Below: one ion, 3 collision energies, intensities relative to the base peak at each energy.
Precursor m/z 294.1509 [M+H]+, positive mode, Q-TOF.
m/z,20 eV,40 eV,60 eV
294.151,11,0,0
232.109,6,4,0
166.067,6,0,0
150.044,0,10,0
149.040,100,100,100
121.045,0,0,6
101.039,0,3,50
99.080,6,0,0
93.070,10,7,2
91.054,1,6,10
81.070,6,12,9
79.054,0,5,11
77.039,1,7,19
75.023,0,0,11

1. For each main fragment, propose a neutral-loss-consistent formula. 149.040 C9H6FO+, 101.039 C8H5+, 93.070 C7H9+, 81.070 C6H9+, 79.054 C6H7+, 77.039 C6H5+
2. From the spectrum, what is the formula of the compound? C16H20FNO3
3. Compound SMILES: OCCC1(NCc2cc3cc(F)ccc3o2)CCOCC1
